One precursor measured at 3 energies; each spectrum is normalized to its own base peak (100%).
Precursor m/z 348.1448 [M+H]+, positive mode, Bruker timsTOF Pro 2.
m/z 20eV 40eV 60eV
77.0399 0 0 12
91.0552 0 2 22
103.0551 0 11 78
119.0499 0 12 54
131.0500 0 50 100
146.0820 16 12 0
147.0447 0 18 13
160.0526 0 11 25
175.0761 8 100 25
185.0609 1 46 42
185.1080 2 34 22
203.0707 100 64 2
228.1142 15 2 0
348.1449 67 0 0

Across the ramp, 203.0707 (C12H11O3+) is the base peak at the low end and 131.0500 (C9H7O+) at the high end.
Which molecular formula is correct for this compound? C18H21NO6
Elucidated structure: c1cc2c(cc1C1CC1C(=O)N1CCC(O)(C(=O)O)CC1)OCCO2
